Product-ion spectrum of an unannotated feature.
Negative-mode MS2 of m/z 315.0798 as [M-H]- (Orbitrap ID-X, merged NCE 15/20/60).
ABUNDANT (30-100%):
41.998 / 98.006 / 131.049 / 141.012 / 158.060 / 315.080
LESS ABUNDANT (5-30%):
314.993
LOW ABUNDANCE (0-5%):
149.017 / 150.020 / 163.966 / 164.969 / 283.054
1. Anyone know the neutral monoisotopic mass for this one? 316.0882
2. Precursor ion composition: C16H15N2O3S-
3. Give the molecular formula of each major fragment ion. 158.060 C10H8NO-, 141.012 C5H5N2OS-, 131.049 C9H7O-, 98.006 C4H4NS-, 41.998 CNO-
4. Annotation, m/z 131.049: C9H7O-
5. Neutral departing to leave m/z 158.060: C6H7NO2S
6. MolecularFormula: C16H16N2O3S
7. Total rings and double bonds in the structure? 10
8. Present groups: methoxy; urea; benzene ring; furan; thiophene
9. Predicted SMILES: COC(CNC(=O)Nc1cccs1)c1cc2ccccc2o1
